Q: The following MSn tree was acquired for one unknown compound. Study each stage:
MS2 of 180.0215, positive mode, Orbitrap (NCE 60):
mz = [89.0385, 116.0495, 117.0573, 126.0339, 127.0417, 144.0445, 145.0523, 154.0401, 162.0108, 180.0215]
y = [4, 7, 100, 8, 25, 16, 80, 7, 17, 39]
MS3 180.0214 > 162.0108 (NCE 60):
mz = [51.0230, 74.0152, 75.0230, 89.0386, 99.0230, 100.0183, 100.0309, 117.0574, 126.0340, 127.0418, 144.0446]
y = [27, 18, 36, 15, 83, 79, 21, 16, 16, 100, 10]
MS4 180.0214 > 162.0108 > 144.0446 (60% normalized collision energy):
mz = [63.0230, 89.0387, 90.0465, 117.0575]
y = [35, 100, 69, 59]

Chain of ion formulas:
C9H7ClNO+ -(H2O)-> C9H5ClN+
Question: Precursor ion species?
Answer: [M+H]+
Question: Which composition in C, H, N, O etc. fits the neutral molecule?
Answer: C9H6ClNO
Question: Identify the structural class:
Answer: Organoheterocyclic compounds > Quinolines and derivatives > Haloquinolines
Question: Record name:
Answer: 5-CHLORO-8-HYDROXYQUINOLINE
Question: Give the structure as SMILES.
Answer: Oc1ccc(Cl)c2cccnc12
